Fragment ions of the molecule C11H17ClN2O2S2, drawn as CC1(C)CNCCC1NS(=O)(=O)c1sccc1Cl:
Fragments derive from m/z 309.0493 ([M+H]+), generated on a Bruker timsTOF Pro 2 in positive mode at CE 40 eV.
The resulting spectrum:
70.0662 (10), 83.0863 (62), 95.0855 (3), 112.1129 (100)
Collision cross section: 165.9
